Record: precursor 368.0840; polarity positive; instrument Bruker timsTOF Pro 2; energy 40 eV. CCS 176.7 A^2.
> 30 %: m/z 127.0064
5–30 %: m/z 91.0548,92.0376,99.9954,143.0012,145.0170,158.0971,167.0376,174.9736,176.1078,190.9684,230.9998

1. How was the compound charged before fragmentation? [M+H]+
2. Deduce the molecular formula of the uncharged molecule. C16H18ClN3O3S
3. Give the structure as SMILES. CC1CN(S(=O)(=O)c2cc(Cl)cnc2N)C(c2ccccc2)CO1
